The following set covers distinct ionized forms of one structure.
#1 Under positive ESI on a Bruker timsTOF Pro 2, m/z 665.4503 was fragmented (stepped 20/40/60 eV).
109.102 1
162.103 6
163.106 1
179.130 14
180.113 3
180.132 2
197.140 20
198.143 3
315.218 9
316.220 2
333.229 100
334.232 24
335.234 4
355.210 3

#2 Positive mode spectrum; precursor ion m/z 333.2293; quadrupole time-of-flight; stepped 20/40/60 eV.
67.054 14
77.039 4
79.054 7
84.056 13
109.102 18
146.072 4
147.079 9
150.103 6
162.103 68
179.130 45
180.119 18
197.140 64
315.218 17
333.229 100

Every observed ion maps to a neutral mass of 332.2215 from 665.4503 as [2M+H]+; 332.2220 from 333.2293 as [M+H]+.
{"formula": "C18H28N4O2", "fragments": "from the [M+H]+ precursor, 315.218 C18H27N4O+, 197.140 C9H17N4O+, 179.130 C9H15N4+, 162.103 C9H12N3+, 109.102 C8H13+", "smiles": "Cn1cnnc1C1CC(O)C(CNC(=O)C2CCC3(CC2)CC3)C1"}
